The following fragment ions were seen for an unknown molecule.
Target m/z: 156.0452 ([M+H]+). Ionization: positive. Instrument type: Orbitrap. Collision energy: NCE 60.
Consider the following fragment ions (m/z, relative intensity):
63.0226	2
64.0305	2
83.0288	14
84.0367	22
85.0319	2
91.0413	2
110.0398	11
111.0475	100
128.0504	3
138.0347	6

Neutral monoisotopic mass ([M+H]+): 156.0452 - 1.0073 = 155.0379 Da
Unambiguously C7H6FNO2: the only formula within 5 ppm (-2.1 ppm, RDBE 5).
Reading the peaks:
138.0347 C7H5FNO+, loss of water (H2O)
111.0475 C6H6FN+, loss of CHO2
110.0398 C6H5FN+, loss of formic acid (or H2O + CO) (CH2O2)
Formula C7H6FNO2 - structure O=C(O)Cc1cncc(F)c1.
